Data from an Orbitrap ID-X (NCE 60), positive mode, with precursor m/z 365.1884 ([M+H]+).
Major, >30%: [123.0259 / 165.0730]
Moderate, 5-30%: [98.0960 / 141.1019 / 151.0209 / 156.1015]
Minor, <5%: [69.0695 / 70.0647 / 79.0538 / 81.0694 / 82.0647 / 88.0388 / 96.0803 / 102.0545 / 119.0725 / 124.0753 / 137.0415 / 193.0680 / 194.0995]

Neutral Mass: 364.1821
Precursor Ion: C19H29N2O3S+
Formula: C19H28N2O3S
Smiles: COC(=O)N1CCC(CNC(=O)Cc2ccc(SC(C)C)cc2)CC1
